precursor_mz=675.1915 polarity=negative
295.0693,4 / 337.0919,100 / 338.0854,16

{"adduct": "[2M-H]-", "formula": "C15H13F3N4O2", "fragments": "337.0919 C15H12F3N4O2-", "instrument": "Bruker timsTOF Pro 2", "collision_energy": "40 eV", "ccs": "271.5"}
